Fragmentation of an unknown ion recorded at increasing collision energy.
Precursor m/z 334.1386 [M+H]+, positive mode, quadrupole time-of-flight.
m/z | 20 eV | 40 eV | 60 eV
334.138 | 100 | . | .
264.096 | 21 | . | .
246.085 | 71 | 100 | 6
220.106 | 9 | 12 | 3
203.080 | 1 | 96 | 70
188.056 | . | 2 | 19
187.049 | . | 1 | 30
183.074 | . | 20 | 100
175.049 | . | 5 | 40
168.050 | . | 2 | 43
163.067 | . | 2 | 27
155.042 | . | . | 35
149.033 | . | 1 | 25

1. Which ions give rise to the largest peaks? 264.096 C10H13F3N3O2+; 246.085 C10H11F3N3O+; 220.106 C9H13F3N3+; 203.080 C9H10F3N2+; 188.056 C8H7F3N2+; 187.049 C8H6F3N2+; 175.049 C7H6F3N2+; 155.042 C7H5F2N2+
2. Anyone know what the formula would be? C14H18F3N3O3
3. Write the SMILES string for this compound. C1COCC1OC(=O)N1CCC(c2ncc(C(F)(F)F)[nH]2)CC1
